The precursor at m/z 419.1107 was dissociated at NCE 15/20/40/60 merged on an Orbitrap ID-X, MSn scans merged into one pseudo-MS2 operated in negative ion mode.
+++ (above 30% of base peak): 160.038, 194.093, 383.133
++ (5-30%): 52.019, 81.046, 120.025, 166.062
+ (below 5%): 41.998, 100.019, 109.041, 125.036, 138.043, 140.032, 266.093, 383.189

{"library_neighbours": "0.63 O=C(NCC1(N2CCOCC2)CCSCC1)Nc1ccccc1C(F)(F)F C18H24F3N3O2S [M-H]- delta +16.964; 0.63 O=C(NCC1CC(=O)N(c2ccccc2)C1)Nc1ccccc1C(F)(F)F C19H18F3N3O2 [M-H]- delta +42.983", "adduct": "[M+Cl]-", "formula": "C17H19F3N4O3", "precursor_ion": "C17H19ClF3N4O3-", "fragments": "383.133 C17H18F3N4O3-, 194.093 C9H12N3O2-, 160.038 C7H5F3N-", "diagnostic_ions": "41.998 = cyanate", "smiles": "CN1C(=O)NC2(CCN(CC(=O)Nc3ccccc3C(F)(F)F)CC2)C1=O"}
